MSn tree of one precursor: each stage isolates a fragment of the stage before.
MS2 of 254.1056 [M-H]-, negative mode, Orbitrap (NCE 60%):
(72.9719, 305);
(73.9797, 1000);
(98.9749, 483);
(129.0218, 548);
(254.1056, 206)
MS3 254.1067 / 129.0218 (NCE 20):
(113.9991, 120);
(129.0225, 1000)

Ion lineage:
C12H17ClN3O-, minus C7H11NO gives C5H6ClN2-
formula	C12H18ClN3O
smiles	CCc1n[nH]c(C(=O)N2CCCCCC2)c1Cl
